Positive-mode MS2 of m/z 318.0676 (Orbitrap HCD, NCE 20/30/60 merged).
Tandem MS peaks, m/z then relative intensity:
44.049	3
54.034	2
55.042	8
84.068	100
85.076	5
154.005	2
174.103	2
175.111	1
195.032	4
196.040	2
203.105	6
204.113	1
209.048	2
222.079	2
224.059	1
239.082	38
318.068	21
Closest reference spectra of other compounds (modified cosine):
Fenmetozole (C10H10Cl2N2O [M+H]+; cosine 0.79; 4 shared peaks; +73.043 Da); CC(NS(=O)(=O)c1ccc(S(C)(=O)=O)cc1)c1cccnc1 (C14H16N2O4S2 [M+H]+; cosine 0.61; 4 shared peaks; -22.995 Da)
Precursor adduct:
[M+H]+
So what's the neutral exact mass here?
317.0601
Possible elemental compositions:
C12H16ClN3O3S (+0.7 ppm), C13H11F4N3S (-2.1 ppm), C7H17Cl2N7OS (+3.4 ppm); 36 CHNOPSFCl formulas within 5 ppm
MolecularFormula:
C12H16ClN3O3S
Which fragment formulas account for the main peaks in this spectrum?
239.082 C11H14ClN3O+, 203.105 C11H13N3O+, 195.032 C9H8ClN2O+, 85.076 C4H9N2+, 84.068 C4H8N2+, 55.042 C3H5N+
Assigned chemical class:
Sulfanilides
Assigned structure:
Cc1c(OCC2=NCCN2)ccc(Cl)c1NS(C)(=O)=O
Compound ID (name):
Dabuzalgron
